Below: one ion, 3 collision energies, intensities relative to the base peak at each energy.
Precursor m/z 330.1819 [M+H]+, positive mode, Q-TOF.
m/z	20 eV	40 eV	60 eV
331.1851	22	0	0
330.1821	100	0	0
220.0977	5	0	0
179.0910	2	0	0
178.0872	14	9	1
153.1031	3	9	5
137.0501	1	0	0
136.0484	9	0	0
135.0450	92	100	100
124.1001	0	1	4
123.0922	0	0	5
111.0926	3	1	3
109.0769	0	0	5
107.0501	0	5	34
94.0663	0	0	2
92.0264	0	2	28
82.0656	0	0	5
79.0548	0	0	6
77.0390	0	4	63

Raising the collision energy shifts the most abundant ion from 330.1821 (C18H24N3O3+) to 135.0450 (C8H7O2+).
1. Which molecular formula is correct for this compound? C18H23N3O3
2. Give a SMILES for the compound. COc1ccc(C(=O)N2CCOCC2c2c(C)nn(C)c2C)cc1
